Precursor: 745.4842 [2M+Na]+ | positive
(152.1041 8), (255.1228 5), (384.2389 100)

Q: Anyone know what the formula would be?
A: C19H31N5O2
Q: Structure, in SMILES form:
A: CCc1cc(N2CCC(NC(=O)N3CCCC3C(C)(C)O)CC2)ncn1
Q: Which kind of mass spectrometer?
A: Bruker timsTOF Pro 2
Q: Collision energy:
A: 40 eV
Q: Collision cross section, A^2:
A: 266.4
